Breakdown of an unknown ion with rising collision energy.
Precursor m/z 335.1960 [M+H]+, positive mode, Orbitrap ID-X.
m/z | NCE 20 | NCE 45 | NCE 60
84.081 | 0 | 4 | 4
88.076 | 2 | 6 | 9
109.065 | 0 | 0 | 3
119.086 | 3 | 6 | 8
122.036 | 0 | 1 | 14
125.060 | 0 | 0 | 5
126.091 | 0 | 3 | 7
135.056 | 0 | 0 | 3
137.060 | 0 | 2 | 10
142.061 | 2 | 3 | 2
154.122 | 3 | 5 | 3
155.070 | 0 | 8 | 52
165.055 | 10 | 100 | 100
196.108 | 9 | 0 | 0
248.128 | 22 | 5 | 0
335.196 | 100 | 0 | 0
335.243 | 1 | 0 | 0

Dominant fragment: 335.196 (C18H27N2O4+) at low energy, 165.055 (C9H9O3+) at high energy.
fragments	248.128 C14H18NO3+; 165.055 C9H9O3+; 122.036 C7H6O2+
formula	C18H26N2O4
smiles	O(C)c1cc(OC)cc(C(=O)NCC2(N3CCOCC3)CCC2)c1
